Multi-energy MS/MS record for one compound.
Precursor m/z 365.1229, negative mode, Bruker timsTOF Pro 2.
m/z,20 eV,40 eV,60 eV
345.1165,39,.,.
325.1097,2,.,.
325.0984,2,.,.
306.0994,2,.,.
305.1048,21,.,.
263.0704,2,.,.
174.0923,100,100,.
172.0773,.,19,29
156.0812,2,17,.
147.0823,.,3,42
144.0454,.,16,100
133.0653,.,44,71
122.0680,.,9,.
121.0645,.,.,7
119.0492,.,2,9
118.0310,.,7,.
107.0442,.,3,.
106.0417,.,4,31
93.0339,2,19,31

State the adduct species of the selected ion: [M-H]-
Can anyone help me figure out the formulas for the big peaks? 345.1165 C17H15F2N4O2-; 305.1048 C17H13N4O2-; 174.0923 C11H12NO-; 172.0773 C11H10NO-; 156.0812 C11H10N-; 133.0653 C9H9O-
Which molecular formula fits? C17H17F3N4O2
Structure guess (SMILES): CC(c1cc2ccccc2o1)N(C)C(=O)Nc1cnn(CC(F)(F)F)c1
